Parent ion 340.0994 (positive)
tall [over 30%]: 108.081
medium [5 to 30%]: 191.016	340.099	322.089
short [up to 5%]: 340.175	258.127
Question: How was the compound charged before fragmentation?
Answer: [M+H]+
Question: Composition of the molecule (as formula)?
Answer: C19H17NO3S
Question: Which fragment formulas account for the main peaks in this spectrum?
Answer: 322.089 C19H16NO2S+, 191.016 C10H7O2S+, 108.081 C7H10N+
Question: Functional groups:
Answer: amide, sulfone, benzene ring
Question: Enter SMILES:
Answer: Cc1cccc(NC(=O)CS(=O)(=O)c2ccc3ccccc3c2)c1
Question: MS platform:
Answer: Orbitrap ID-X
Question: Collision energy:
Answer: NCE 20
